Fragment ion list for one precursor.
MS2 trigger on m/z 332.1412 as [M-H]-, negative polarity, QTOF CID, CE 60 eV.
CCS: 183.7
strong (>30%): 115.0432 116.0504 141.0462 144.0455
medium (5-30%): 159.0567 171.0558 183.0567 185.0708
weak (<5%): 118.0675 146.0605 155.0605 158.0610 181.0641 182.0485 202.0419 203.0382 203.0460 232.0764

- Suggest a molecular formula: C20H19N3O2
- Proposed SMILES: Cc1ccccc1C1C(=O)NCCN1C(=O)c1cccc(CC#N)c1
